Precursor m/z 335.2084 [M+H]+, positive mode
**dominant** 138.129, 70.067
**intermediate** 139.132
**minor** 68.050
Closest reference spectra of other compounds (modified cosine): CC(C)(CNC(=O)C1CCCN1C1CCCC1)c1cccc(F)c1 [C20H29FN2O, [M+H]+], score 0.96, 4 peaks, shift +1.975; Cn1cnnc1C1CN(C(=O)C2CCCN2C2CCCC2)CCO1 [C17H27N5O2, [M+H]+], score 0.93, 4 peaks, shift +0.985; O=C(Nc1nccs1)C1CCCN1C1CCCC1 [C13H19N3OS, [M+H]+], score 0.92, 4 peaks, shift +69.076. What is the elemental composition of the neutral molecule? C17H26N4O3. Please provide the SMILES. Cc1noc(COC2CN(C(=O)C3CCCN3C3CCCC3)C2)n1. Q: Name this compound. 5-({[1-(1-cyclopentylpyrrolidine-2-carbonyl)azetidin-3-yl]oxy}methyl)-3-methyl-1,2,4-oxadiazole. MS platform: Bruker timsTOF Pro 2. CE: 60 eV. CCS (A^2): 184.3.
